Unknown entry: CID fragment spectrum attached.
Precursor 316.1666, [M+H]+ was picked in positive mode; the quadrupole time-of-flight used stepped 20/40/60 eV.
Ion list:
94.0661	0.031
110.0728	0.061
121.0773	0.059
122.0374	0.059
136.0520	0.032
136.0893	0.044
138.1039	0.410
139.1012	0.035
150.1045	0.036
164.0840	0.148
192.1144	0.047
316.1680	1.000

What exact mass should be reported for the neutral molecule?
315.1583
What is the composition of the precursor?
C17H22N3O3+
What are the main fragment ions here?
192.1144 C10H14N3O+, 164.0840 C8H10N3O+, 150.1045 C8H12N3+, 138.1039 C7H12N3+, 136.0893 C7H10N3+, 122.0374 C5H4N3O+, 121.0773 C7H9N2+, 110.0728 C5H8N3+
Which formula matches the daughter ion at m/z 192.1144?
C10H14N3O+
Best-fit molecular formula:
C17H21N3O3
Resolved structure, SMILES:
COc1ccccc1OCCC(=O)Nc1c2c(nn1C)CCC2
